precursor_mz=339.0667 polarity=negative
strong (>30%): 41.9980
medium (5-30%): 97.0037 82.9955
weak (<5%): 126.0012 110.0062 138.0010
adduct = [M-H]-
formula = C15H12N6O2S
fragments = 82.9955 C4H3S-, 41.9980 CNO-
smiles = Cn1nnc2ccc(-c3noc(CNC(=O)c4cccs4)n3)cc21
instrument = Orbitrap ID-X
collision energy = NCE 60%
